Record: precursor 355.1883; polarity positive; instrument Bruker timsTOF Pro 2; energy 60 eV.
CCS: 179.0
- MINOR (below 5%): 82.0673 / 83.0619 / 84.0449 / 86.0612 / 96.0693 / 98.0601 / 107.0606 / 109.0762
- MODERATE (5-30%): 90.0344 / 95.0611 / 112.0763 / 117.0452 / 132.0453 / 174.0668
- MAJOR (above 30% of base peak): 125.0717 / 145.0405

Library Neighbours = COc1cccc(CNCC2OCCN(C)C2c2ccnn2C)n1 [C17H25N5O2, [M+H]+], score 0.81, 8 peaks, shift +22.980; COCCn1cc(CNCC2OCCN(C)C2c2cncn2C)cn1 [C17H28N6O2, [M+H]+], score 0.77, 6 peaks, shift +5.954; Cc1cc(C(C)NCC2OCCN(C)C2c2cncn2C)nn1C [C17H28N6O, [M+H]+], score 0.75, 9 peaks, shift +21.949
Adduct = [M+H]+
Formula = C18H22N6O2
Name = 2-({[(2S,3S)-4-methyl-3-(1-methyl-1H-pyrazol-5-yl)morpholin-2-yl]methyl}amino)-3,4-dihydroquinazolin-4-one
Smiles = CN1CCOC(CNc2nc3ccccc3c(=O)[nH]2)C1c1ccnn1C
